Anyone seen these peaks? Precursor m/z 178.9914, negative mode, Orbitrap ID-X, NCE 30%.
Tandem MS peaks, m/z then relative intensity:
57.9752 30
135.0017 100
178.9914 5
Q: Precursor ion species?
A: [M-H]-
Q: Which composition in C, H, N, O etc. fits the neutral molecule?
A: C7H4N2O2S
Q: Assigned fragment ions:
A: 135.0017 C6H3N2S-
Q: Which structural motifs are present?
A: carboxylic acid, pyridine, thiazole
Q: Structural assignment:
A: O=C(O)c1ccnc2ncsc12
